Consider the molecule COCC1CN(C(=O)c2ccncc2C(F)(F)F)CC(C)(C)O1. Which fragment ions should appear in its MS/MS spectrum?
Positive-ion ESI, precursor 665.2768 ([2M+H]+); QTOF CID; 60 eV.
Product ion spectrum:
>30%:
333.1420 [C15H20F3N2O3+]
5-30%:
165.0482
